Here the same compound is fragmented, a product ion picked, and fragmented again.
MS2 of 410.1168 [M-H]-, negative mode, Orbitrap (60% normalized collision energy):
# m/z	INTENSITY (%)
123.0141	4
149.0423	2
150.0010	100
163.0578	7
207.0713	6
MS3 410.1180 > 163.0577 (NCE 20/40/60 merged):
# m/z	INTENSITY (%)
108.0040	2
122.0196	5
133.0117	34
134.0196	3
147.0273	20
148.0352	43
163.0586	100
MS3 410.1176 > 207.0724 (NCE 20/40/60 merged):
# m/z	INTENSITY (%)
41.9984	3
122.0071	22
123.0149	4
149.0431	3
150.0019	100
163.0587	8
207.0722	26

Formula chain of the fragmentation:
C21H20N3O4S- -(C10H7N2O3)-> C11H13NOS-
Which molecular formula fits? C21H21N3O4S
Predicted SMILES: CCCCC(=O)Nc1ccc(SCc2nnc(-c3ccc4c(c3)OCO4)o2)cc1
Which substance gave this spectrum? N-[4-({[5-(2H-1,3-BENZODIOXOL-5-YL)-1,3,4-OXADIAZOL-2-YL]METHYL}SULFANYL)PHENYL]PENTANAMIDE
